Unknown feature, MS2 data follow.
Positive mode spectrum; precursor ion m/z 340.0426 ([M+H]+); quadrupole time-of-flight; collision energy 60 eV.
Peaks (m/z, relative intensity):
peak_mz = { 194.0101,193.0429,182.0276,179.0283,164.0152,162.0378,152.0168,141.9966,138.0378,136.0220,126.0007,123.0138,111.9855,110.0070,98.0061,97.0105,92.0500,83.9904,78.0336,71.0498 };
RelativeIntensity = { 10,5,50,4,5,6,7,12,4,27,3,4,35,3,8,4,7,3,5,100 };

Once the [M+H]+ adduct is accounted for, M = 340.0426 - 1.0073 = 339.0353 Da.
Of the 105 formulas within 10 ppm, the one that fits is C13H13N3O4S2 (+1.7 ppm, RDBE 9).
Key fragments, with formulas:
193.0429 C9H9N2OS+, loss of C4H5NO3S
182.0276 C8H8NO2S+, loss of C5H6N2O2S
164.0152 C8H6NOS+, loss of C5H8N2O3S
152.0168 C7H6NOS+, loss of C6H8N2O3S
141.9966 C5H4NO2S+, loss of C8H10N2O2S
136.0220 C7H6NS+, loss of C6H8N2O4S
111.9855 C4H2NOS+, loss of C9H12N2O3S
98.0061 C4H4NS+, loss of C9H10N2O4S
71.0498 C4H7O+, loss of C9H7N3O3S2
Which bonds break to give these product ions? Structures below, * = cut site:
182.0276 *C(=O)c1csc(C2CCCO2)n1
152.0168 *c1csc(C2CCCO2)n1
141.9966 *Cc1nc(C(=O)O)cs1
98.0061 *Cc1nc(*)cs1
The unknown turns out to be 2-({[2-(oxolan-2-yl)-1,3-thiazol-4-yl]formamido}methyl)-1,3-thiazole-4-carboxylic acid; its formula is C13H13N3O4S2 and its SMILES is O=C(O)c1csc(CNC(=O)c2csc(C3CCCO3)n2)n1.
